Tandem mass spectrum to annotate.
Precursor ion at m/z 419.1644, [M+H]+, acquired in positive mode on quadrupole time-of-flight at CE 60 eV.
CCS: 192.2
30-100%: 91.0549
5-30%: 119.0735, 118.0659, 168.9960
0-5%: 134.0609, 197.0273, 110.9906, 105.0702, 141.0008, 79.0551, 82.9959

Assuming [M+H]+, subtracting the adduct gives 419.1644 - 1.0073 = 418.1571 Da for the neutral.
For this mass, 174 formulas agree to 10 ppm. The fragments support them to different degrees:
C14H26N8O3S2 +0.5 ppm, 100%
C16H21F3N6O4 -1.2 ppm, 100%
C19H20F2N6O3 +1.5 ppm, 100%
C21H26N2O5S +2.1 ppm, 100%
On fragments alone C21H26N2O5S and C14H26N8O3S2 are a draw. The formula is C21H26N2O5S (+2.1 ppm, RDBE 10).
Explaining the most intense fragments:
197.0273 C9H9O3S+, loss of C12H18N2O2
168.9960 C7H5O3S+, loss of C14H22N2O2
119.0735 C8H9N+, loss of C13H18NO5S
118.0659 C8H8N+, loss of C13H19NO5S
91.0549 C7H7+, loss of C14H20N2O5S; benzyl/tropylium
Portions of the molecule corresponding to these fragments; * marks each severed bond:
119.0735 *Cc1ccc(CN*)cc1
118.0659 *Cc1ccc(CN*)cc1
What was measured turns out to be O=S(=O)(NCc1ccc(CN2CCC(O)C2)cc1)c1cccc2c1OCCCO2, i.e. C21H26N2O5S.
No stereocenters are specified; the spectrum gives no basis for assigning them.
